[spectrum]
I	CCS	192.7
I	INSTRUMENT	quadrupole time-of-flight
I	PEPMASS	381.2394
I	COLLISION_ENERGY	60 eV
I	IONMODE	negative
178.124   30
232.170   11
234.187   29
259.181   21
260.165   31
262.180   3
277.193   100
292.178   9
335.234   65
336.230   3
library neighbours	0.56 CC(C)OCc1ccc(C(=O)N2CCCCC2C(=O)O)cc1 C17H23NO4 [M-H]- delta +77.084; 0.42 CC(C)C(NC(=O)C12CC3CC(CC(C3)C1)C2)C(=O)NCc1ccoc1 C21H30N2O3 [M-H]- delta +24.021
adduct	[M+HCOO]-
formula	C19H32N2O3
fragments	335.234 C19H31N2O3-, 292.178 C16H24N2O3-, 277.193 C16H25N2O2-, 260.165 C16H22NO2-, 259.181 C16H23N2O-, 234.187 C15H24NO-, 232.170 C15H22NO-, 178.124 C11H16NO-
name	2-[(adamantan-1-yl)formamido]-N-(3-hydroxypropyl)-3-methylbutanamide
smiles	C(CCO)NC(=O)C(NC(=O)C12CC3CC(CC(C3)C1)C2)C(C)C
